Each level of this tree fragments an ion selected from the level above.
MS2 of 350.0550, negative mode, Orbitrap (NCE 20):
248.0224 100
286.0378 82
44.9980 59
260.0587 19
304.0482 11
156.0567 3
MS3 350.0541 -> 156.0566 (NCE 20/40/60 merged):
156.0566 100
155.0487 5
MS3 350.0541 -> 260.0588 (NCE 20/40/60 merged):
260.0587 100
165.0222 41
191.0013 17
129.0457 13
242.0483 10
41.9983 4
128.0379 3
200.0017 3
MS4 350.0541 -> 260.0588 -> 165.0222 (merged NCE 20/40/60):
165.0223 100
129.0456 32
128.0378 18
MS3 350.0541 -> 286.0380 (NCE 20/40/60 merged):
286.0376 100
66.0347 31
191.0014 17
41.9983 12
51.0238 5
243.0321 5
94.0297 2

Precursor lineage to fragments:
C15H13ClN3O5- -(C2H2O4)-> C13H11ClN3O- -(C5H5NO)-> C8H6ClN2-
C15H13ClN3O5- -(CH4O3)-> C14H9ClN3O2-
ADDUCT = [M+HCOO]-
FORMULA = C14H12ClN3O3
SMILES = Cc1c(N2C(=O)C3C(O)CCN3C2=O)ccc(C#N)c1Cl
